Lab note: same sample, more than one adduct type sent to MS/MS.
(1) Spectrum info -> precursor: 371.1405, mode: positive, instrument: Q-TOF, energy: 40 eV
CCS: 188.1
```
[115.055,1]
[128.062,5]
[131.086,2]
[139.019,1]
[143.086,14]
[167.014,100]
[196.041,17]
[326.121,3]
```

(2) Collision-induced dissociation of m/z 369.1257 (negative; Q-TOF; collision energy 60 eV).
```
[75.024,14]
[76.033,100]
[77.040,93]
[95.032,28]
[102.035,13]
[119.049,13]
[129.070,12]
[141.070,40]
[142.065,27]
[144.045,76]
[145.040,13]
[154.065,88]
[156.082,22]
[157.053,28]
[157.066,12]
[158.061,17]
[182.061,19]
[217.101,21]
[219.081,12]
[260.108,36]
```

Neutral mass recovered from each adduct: 370.1332 from 371.1405 as [M+H]+, 370.1330 from 369.1257 as [M-H]-.
Composition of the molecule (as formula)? C20H19FN2O4
Key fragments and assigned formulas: from the [M-H]- precursor, 260.108 C18H14NO-, 157.053 C10H7NO-, 154.065 C11H8N-, 144.045 C9H6NO-, 141.070 C11H9-
Elucidated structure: c1(C(=O)N2CCC(C(N)=O)(c3ccccc3)CC2)ccc(C(=O)O)cc1F
Name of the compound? 4-(4-carbamoyl-4-phenylpiperidine-1-carbonyl)-3-fluorobenzoic acid
